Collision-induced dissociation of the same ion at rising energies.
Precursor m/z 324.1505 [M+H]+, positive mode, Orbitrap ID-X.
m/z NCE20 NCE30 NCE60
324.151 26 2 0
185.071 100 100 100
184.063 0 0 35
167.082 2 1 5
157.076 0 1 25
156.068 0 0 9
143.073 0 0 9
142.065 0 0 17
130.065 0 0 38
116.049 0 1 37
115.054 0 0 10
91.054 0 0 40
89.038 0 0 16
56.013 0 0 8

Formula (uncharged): C19H18FN3O
Chemical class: Organic oxygen compounds > Organooxygen compounds > Ethers
Identify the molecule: 2-(2-fluorophenyl)-N-[3-(pyrimidin-2-yloxy)benzyl]ethanamine
Which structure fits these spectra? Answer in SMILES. Fc1ccccc1CCNCc1cccc(Oc2ncccn2)c1
